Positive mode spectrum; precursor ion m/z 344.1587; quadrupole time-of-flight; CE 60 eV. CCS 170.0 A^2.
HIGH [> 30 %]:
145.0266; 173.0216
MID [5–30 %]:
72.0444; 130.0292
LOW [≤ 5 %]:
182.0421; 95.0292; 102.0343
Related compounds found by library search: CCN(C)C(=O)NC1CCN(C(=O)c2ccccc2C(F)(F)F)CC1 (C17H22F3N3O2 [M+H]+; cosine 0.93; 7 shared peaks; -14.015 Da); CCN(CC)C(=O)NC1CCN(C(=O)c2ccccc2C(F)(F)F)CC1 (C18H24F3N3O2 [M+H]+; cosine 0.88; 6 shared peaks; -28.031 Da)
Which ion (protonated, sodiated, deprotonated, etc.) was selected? [M+H]+
What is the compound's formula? C16H20F3N3O2
Exercise: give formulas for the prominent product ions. 173.0216 C8H4F3O+; 145.0266 C7H4F3+; 72.0444 C3H6NO+
Which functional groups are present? amide; urea; benzene ring; piperidine; trifluoromethyl
Canonical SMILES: CN(C)C(=O)NC1CCN(C(=O)c2ccccc2C(F)(F)F)CC1
Name: 3,3-dimethyl-1-{1-[2-(trifluoromethyl)benzoyl]piperidin-4-yl}urea
